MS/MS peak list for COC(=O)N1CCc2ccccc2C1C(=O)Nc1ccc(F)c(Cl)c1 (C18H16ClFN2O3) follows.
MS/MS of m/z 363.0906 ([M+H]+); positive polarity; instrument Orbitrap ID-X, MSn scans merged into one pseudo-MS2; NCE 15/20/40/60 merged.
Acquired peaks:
190.0861 = 100 = C11H12NO2+, 131.0728 = 26 = C9H9N+, 146.0963 = 15 = C10H12N+, 42.0338 = 14 = C2H4N+, 130.0650 = 13 = C9H8N+, 115.0541 = 6 = C9H7+, 117.0697 = 6 = C9H9+, 89.0386 = 4 = C7H5+
